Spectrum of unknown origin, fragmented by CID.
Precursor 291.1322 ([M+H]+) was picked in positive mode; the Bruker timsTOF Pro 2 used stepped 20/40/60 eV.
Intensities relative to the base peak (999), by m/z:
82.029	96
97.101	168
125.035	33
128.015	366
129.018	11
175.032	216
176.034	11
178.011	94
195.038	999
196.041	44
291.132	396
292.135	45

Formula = C13H17F3N2O2
Smiles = Cc1noc(C(F)(F)F)c1C(=O)NC1CCC(C)CC1
